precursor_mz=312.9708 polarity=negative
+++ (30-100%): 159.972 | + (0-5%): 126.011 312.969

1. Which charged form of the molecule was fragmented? [M-H]-
2. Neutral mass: 313.9780
3. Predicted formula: C13H9Cl3N2O
4. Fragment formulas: 159.972 C6H4Cl2N-, 126.011 C6H5ClN-
5. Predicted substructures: urea, benzene ring, aryl chloride
6. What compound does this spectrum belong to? Triclocarban
7. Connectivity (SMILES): O=C(Nc1ccc(Cl)cc1)Nc1ccc(Cl)c(Cl)c1
8. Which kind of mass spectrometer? Orbitrap ID-X
9. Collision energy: NCE 15
